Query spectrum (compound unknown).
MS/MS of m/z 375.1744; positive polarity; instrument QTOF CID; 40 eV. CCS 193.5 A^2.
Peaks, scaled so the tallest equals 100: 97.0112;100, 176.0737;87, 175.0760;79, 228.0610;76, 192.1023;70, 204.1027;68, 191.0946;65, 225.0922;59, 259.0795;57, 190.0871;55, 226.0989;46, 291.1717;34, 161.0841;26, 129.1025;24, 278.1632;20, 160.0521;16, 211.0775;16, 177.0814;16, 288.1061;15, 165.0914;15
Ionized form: [M+H]+. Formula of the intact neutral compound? C20H26N2O3S. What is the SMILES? CCCNC(=O)CN1CCc2cc(OC)c(OC)cc2C1c1cccs1.
